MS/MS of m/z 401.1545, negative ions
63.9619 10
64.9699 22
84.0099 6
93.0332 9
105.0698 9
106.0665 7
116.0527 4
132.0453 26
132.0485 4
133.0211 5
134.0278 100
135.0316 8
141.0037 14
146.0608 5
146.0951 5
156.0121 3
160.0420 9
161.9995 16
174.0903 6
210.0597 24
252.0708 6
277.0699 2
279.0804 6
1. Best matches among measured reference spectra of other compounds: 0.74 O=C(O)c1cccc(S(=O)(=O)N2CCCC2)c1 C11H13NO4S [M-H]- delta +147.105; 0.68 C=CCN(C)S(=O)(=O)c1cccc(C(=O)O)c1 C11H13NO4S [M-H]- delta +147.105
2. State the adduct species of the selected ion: [M-H]-
3. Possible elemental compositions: C17H29ClF2O6 (-0.7 ppm), C21H26N2O4S (+1.1 ppm), C18H28Cl2N4O2 (+7.1 ppm); 132 CHNOPSFCl formulas within 10 ppm
4. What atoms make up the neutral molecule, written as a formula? C21H26N2O4S
5. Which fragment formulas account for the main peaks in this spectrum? 210.0597 C10H12NO2S-; 141.0037 C6H5O2S-; 134.0278 C4H8NO2S-; 132.0453 C8H6NO-; 64.9699 HO2S-
6. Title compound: 3-[(cyclopropylmethyl)sulfamoyl]-N-[1-hydroxy-3-(2-methylphenyl)propan-2-yl]benzamide
7. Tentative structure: Cc1ccccc1CC(CO)NC(=O)c1cccc(S(=O)(=O)NCC2CC2)c1
8. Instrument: Bruker timsTOF Pro 2
9. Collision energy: 60 eV
10. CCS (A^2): 195.5
